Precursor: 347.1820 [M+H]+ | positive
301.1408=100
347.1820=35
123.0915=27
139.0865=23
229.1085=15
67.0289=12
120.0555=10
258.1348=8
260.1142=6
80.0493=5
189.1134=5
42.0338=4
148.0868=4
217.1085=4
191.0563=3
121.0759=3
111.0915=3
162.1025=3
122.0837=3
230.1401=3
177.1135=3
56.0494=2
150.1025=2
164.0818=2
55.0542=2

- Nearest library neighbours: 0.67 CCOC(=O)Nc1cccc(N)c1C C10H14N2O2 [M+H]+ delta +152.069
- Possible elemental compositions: C16H30N2O2S2 (-0.4 ppm), C21H24F2O2 (+0.8 ppm), C16H22N6O3 (-1.8 ppm), C24H23FO (+4.1 ppm), C16H24F6O (+4.6 ppm); 26 CHNOPSFCl formulas within 5 ppm
- Which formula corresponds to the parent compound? C16H22N6O3
- Annotate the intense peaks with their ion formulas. 301.1408 C14H17N6O2+; 191.0563 C8H7N4O2+; 80.0493 C5H6N+
- What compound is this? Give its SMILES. CCOCCn1c(-n2nc(C)c(C)c2C)nc2c1c(=O)[nH]c(=O)n2C
- MS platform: Orbitrap ID-X, MSn scans merged into one pseudo-MS2
- Energy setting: merged NCE 20/30/40/60
